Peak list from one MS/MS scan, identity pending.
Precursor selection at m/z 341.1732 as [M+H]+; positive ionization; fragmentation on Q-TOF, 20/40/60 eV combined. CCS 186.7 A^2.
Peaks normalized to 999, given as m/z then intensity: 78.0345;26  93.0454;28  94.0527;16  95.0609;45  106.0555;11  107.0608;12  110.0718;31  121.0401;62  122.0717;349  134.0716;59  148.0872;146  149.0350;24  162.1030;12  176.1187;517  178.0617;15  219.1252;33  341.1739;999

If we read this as [M+H]+, the neutral should be 341.1732 - 1.0073 = 340.1659 Da.
Mass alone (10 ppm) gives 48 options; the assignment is C17H20N6O2, error +3.4 ppm, RDBE 11.
Interpreting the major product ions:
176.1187 C10H14N3+, loss of C7H7N3O2
148.0872 C8H10N3+, loss of C9H11N3O2
134.0716 C7H8N3+, loss of C10H13N3O2
122.0717 C6H8N3+, loss of C11H13N3O2
121.0401 C6H5N2O+, loss of C11H16N4O
Pretty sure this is Cc1ccc(NCC2CCCN2C(=O)c2ccc(C(N)=O)cn2)nn1 - formula checks out as C17H20N6O2.
